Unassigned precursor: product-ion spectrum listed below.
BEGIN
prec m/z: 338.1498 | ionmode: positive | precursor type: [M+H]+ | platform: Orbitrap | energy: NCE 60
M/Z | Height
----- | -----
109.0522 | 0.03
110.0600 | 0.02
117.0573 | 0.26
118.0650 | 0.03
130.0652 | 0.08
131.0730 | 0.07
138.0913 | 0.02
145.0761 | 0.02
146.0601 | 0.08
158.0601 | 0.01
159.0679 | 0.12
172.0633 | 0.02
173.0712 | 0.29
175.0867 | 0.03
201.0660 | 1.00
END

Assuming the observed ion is [M+H]+, M is 338.1498 - 1.0073 = 337.1425 Da.
Candidates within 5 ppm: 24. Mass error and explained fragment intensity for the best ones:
C19H19N3O3 -0.3 ppm, 100%
C14H20ClN7O +2.2 ppm, 100%
C13H20N7O2P +2.7 ppm, 100%
C16H20FN3O4 -3.7 ppm, 100%
Tied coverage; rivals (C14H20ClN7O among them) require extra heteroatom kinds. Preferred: C19H19N3O3, -0.3 ppm, RDBE 12.
Fragment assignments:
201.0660 C11H9N2O2+, loss of C8H11NO
175.0867 C10H11N2O+, loss of C9H9NO2
173.0712 C10H9N2O+, loss of C9H11NO2
159.0679 C10H9NO+, loss of C9H11N2O2
146.0601 C9H8NO+, loss of C10H12N2O2
131.0730 C9H9N+, loss of C10H11N2O3
130.0652 C9H8N+, loss of C10H12N2O3
118.0650 C8H8N+, loss of C11H12N2O3
117.0573 C8H7N+, loss of C11H13N2O3
Putative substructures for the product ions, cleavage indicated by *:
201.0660 *C(=O)NCc1ccnc(-c2ccco2)c1
175.0867 *NCc1ccnc(-c2ccco2)c1
173.0712 *NCc1ccnc(-c2ccco2)c1
159.0679 *Cc1ccnc(-c2ccco2)c1
Confirmed: CCOc1ccc(NC(=O)NCc2ccnc(-c3ccco3)c2)cc1 (C19H19N3O3).
